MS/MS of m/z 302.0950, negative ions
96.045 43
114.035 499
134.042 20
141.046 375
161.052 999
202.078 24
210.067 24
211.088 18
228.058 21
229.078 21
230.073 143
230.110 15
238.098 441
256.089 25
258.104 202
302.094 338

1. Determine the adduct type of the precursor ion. [M-H]-
2. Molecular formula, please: C15H14FN3O3
3. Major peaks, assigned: 258.104 C14H13FN3O-, 238.098 C14H12N3O-, 230.073 C12H9FN3O-, 161.052 C9H6FN2-, 141.046 C9H5N2-
4. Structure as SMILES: O=C(O)C1CCCN1C(=O)c1ccc(-n2cccn2)c(F)c1
5. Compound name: (2R)-1-[3-fluoro-4-(1H-pyrazol-1-yl)benzoyl]pyrrolidine-2-carboxylic acid
6. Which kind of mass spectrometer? Bruker timsTOF Pro 2
7. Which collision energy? stepped 20/40/60 eV
8. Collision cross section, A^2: 173.2
